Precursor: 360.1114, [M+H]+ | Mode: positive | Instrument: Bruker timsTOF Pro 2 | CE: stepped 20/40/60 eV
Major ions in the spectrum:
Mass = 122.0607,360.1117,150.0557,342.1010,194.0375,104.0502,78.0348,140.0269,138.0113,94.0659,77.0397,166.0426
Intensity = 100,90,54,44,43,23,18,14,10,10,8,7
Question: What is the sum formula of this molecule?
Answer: C18H18ClN3O3
Question: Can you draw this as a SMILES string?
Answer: O=C(NC1CCN(c2ccccc2Cl)C1=O)c1ncccc1OCC
Question: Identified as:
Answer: N-[1-(2-chlorophenyl)-2-oxopyrrolidin-3-yl]-3-ethoxypyridine-2-carboxamide
